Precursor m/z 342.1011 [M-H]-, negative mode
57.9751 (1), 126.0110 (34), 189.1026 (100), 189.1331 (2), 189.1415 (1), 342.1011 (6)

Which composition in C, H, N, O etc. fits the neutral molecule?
C18H18ClN3O2
Which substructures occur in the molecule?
amide; urea; benzene ring; pyrrolidine; aryl chloride
Give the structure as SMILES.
O=C(Nc1ccc(C(=O)N2CCCC2)cc1)Nc1cccc(Cl)c1
MS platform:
Orbitrap ID-X
CE:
NCE 15
